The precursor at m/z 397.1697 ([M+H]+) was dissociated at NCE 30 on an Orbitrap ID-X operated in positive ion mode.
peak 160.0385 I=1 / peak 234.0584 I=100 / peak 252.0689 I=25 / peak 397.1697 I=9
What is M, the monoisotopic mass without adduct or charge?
396.1620
Q: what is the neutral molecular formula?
C21H24N4O2S
Fragmentation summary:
234.0584 C12H12NO2S+
Notes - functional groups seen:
amide, pyridine, piperazine, thiophene
Compound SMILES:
C1CN(c2ccccn2)CCN1C(=O)c1c(C)sc2ccn(CCC)c(=O)c12
Compound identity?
2-METHYL-5-PROPYL-3-[4-(PYRIDIN-2-YL)PIPERAZINE-1-CARBONYL]-4H,5H-THIENO[3,2-C]PYRIDIN-4-ONE
